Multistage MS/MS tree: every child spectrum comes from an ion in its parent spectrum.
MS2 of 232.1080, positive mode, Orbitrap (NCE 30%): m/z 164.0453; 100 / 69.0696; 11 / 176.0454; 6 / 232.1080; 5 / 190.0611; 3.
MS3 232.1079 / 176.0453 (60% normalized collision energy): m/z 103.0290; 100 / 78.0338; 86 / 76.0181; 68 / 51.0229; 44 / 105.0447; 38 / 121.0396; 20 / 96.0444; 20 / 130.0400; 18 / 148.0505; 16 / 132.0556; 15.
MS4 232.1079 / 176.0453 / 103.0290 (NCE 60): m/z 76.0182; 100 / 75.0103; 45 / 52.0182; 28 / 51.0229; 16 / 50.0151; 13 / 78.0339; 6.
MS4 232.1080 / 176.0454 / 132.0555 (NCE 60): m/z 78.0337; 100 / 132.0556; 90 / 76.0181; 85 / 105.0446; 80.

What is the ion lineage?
C12H14N3O2+, minus C4H8 gives C8H6N3O2+, minus C2H3NO2 gives C6H3N2+
C12H14N3O2+, minus C4H8 gives C8H6N3O2+, minus CO2 gives C7H6N3+
1. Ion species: [M+H]+
2. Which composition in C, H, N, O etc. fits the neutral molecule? C12H13N3O2
3. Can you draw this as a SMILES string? CC(C1CC1)n1ncc2cc(C(=O)O)cnc21
